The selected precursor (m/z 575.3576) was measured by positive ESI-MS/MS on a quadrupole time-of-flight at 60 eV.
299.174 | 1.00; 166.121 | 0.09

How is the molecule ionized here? [2M+Na]+. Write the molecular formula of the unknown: C16H24N2O2. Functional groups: amide; alcohol. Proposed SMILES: C1(C)CCC(O)(CNC(=O)c2[nH]ccc2C2CC2)CC1.
